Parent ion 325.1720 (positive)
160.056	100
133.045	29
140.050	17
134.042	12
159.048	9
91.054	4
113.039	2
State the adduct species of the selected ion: [M+H]+
Formulas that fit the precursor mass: C11H24N4O7 (+0.7 ppm), C20H21FN2O (+2.9 ppm), C14H26ClFN2O3 (+9.6 ppm); 32 CHNOPSFCl formulas within 10 ppm
Based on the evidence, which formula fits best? C20H21FN2O
Which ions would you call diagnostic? 91.054 = benzyl/tropylium
Molecular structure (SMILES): CN(Cc1cc(F)cc2cccnc12)CC(O)Cc1ccccc1
Instrument: Bruker timsTOF Pro 2
Collision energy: 60 eV
Collision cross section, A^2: 175.1
